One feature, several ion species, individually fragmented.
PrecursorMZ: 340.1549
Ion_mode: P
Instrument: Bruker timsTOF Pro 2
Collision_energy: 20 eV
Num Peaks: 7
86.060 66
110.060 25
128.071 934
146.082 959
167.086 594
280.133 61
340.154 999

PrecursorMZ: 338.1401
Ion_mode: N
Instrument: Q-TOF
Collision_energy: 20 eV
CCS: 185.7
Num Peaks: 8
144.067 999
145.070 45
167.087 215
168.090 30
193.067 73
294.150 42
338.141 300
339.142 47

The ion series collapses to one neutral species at 339.1476 from 340.1549 as [M+H]+, 339.1474 from 338.1401 as [M-H]-.
formula: C20H21NO4
fragments: from the [M+H]+ precursor, 280.133 C18H18NO2+, 167.086 C13H11+, 146.082 C6H12NO3+, 128.071 C6H10NO2+, 86.060 C4H8NO+
smiles: C(C(=O)O)C1CN(C(=O)Cc2ccc(-c3ccccc3)cc2)CCO1
